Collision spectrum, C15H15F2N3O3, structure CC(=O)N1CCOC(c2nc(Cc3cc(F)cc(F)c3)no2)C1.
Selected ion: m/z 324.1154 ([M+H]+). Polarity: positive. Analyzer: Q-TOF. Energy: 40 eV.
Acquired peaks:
| m/z | rel. int. |
|---|---|
| 86.0608 | 100 |
| 114.0557 | 4 |
| 127.0359 | 17 |
| 142.0470 | 8 |
| 153.0396 | 3 |
| 154.0468 | 2 |
| 169.0577 | 16 |
| 195.0736 | 3 |
| 282.1058 | 9 |
CCS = 164.8
